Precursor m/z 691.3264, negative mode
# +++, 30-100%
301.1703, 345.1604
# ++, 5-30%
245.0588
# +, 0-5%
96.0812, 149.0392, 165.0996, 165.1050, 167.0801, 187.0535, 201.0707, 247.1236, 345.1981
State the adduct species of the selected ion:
[2M-H]-
Elemental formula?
C14H26N4O4S
Label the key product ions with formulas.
345.1604 C14H25N4O4S-; 301.1703 C13H25N4O2S-; 247.1236 C9H19N4O2S-
Proposed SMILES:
CN1CCN(S(=O)(=O)N2CCN(C(C(=O)O)C3CC3)CC2)CC1
Which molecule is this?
2-cyclopropyl-2-{4-[(4-methylpiperazin-1-yl)sulfonyl]piperazin-1-yl}acetic acid
Which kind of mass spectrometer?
Bruker timsTOF Pro 2
Collision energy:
60 eV
CCS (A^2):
252.0
